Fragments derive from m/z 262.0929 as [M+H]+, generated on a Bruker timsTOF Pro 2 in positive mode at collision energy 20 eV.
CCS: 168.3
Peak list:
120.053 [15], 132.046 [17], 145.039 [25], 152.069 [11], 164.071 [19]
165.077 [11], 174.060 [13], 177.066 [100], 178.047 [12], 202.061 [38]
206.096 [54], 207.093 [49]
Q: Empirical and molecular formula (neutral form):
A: C11H11N5O3
Q: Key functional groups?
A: ester, amide, methoxy, benzene ring
Q: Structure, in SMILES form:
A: COC(=O)c1ccc(NC(=O)Cn2cnnn2)cc1
Q: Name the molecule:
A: methyl 4-[2-(1H-1,2,3,4-tetrazol-1-yl)acetamido]benzoate
